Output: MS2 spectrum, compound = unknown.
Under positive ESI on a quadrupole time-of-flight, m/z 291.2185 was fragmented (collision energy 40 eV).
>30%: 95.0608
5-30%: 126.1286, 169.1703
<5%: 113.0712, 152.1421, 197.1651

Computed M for [M+H]+: 291.2185 - 1.0073 = 290.2112
Considering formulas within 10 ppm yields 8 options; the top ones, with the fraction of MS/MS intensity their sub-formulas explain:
C16H26N4O +1.9 ppm, 100%
C13H27FN4O2 -2.0 ppm, 24%
C9H23FN10 +7.3 ppm, 87%
m/z 169.1703 -> C10H21N2+ (from C16H26N4O); no match within C9H23FN10.
Fragments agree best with C16H26N4O, which has 6 rings plus double bonds and a +1.9 ppm error.
Going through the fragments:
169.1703 C10H21N2+, loss of C6H6N2O
126.1286 C8H16N+, loss of C8H11N3O
95.0608 C5H7N2+, loss of C11H20N2O
Structural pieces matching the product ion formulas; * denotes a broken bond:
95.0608 *Cc1c[nH]nc1C
Pretty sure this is Cc1n[nH]cc1CN1CCNC(=O)C1CC1CCCCC1 - formula checks out as C16H26N4O.
